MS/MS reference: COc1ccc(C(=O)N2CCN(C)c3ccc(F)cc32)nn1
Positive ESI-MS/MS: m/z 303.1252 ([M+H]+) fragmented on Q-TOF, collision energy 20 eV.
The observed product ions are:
x = np.array([303.125, 166.090, 137.035, 165.083, 285.116, 109.040, 193.078])
ab = np.array([1.00, 0.67, 0.34, 0.19, 0.19, 0.04, 0.02])
Ion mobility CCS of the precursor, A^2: 164.4
